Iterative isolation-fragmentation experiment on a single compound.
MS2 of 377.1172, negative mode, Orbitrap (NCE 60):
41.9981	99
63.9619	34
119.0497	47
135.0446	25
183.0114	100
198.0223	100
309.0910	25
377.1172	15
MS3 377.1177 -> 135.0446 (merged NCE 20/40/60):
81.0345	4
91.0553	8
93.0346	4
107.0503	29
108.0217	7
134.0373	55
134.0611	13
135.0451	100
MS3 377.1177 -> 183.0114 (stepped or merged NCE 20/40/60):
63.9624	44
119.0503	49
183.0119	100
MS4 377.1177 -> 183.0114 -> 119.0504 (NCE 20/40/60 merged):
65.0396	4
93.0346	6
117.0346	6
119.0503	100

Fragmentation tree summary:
C18H21N2O5S- -(C10H14N2O3S)-> C8H7O2-
C18H21N2O5S- -(C10H14N2O2)-> C8H7O3S- -(O2S)-> C8H7O-
adduct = [M-H]-
formula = C18H22N2O5S
smiles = O=C(NS(=O)(=O)c1ccc2c(c1)CCO2)C1CCN(C(=O)C2CC2)CC1
